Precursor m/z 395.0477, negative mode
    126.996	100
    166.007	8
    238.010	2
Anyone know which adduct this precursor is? [M-H]-
Elemental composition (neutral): C17H17ClN2O5S
Give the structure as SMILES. Cc1nc(COc2ccc(Cl)cc2)sc1C(=O)N1CCOCC1C(=O)O
What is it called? 4-{2-[(4-chlorophenoxy)methyl]-4-methyl-1,3-thiazole-5-carbonyl}morpholine-3-carboxylic acid
Instrument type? Bruker timsTOF Pro 2
Energy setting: 40 eV
Collision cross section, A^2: 187.0
